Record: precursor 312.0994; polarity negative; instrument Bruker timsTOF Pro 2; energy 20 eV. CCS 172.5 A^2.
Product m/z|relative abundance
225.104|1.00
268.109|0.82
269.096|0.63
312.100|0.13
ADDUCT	[M-H]-
FRAGMENTS	269.096 C15H13N2O3-; 268.109 C15H14N3O2-; 225.104 C14H13N2O-
NEUTRAL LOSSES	CHNO (isocyanic acid) to 269.096, CO2 (carbon dioxide) to 268.109
FORMULA	C16H15N3O4
RDBE	11
SMILES	CC(NC(=O)c1ccc(C(=O)O)nc1)(C(N)=O)c1ccccc1
NAME	5-[(1-carbamoyl-1-phenylethyl)carbamoyl]pyridine-2-carboxylic acid
